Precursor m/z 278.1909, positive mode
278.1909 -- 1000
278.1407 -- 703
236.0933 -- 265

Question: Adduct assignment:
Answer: [M]+
Question: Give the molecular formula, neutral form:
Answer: C20H24N+
Question: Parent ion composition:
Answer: C20H24N+
Question: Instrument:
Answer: Orbitrap ID-X
Question: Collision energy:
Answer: NCE 20%
